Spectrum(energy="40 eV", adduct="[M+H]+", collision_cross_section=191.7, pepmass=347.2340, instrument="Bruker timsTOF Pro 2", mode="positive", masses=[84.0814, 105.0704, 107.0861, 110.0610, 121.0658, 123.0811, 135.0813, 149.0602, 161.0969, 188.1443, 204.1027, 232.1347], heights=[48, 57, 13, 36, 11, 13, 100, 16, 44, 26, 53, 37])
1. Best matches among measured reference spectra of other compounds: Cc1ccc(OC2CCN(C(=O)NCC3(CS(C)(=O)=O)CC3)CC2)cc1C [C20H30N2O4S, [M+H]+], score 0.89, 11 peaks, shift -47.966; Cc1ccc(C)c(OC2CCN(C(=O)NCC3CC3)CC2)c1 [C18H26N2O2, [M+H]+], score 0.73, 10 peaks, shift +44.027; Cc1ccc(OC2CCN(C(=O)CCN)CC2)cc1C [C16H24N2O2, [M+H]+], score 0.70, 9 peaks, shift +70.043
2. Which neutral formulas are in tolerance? C20H30N2O3 (+3.1 ppm), C15H31ClN6O (+5.6 ppm), C13H27FN8O2 (+7.6 ppm), C20H33ClF2 (+8.2 ppm); 19 CHNOPSFCl formulas within 10 ppm
3. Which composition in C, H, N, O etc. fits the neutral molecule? C20H30N2O3
4. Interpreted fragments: 204.1027 C12H14NO2+, 135.0813 C9H11O+, 105.0704 C8H9+
5. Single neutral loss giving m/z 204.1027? C8H17NO
6. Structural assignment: Cc1ccc(C)c(OC2CCN(C(=O)NCC3CCCOC3)CC2)c1
